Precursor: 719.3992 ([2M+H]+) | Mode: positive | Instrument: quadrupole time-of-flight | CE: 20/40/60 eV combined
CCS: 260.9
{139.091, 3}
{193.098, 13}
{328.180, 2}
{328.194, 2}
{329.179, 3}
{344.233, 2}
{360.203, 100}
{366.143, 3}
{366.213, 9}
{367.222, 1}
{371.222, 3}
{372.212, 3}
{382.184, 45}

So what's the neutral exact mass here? 359.1957
Elemental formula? C18H25N5O3
Rings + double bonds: 9
functional_groups: amide, methoxy, imidazole, pyrazole
Best-matching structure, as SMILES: COC1(c2nccn2C)CN(C(=O)c2nn(C)c3c2CC(C)OC3C)C1
